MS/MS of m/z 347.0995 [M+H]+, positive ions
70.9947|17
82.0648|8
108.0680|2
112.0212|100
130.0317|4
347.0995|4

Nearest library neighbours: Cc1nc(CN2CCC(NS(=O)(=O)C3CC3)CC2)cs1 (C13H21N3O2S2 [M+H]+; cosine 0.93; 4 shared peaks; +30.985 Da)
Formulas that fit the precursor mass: C16H18N4OS2 (+0.1 ppm), C13H19N2O7P (-2.2 ppm), C13H22ClF2O4P (+2.9 ppm); 51 CHNOPSFCl formulas within 5 ppm
Neutral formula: C16H18N4OS2
Determine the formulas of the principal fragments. 112.0212 C5H6NS+, 82.0648 C5H8N+
Translate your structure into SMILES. Cc1nc(CN2CCC(c3nnc(-c4ccsc4)o3)CC2)cs1
Which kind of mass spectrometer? Orbitrap ID-X
Energy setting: NCE 45
